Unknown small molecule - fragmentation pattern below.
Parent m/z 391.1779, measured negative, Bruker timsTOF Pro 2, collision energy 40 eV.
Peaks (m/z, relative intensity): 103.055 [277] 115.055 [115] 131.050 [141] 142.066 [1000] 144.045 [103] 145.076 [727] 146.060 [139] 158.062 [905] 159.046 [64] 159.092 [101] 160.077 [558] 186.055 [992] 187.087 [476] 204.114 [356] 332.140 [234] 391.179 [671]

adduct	[M-H]-
formula	C22H24N4O3
smiles	NC(=O)CN1CCc2ccc(NC(=O)CN3CCc4ccccc4C3=O)cc2C1
